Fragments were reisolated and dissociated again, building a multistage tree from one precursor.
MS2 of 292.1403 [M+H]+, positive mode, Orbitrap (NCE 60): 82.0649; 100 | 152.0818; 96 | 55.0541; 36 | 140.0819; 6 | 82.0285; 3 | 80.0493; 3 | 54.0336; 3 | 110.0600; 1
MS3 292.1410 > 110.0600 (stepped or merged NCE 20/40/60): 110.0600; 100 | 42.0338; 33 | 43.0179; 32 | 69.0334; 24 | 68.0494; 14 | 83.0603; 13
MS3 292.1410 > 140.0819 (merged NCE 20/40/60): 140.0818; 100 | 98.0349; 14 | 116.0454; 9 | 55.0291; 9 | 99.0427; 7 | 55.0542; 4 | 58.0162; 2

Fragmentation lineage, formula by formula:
C13H18N5O3+ -(C7H8N2O2)-> C6H10N3O+
Formula	C13H17N5O3
Smiles	Cc1noc(C)c1NC(=O)Cn1nc2n(c1=O)CCCC2
